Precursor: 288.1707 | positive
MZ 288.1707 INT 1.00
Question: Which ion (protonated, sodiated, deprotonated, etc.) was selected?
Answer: [M+H]+
Question: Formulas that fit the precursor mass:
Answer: C16H21N3O2 (+0.2 ppm), C7H23FN7O2P (-0.2 ppm), C8H23ClFN7O (-0.8 ppm), C9H21N9S (-2.2 ppm), C11H24F3N3S (-3.1 ppm); 9 CHNOPSFCl formulas within 5 ppm
Question: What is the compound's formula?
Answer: C16H21N3O2
Question: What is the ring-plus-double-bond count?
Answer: 8
Question: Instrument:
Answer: Orbitrap ID-X
Question: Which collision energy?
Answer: NCE 20
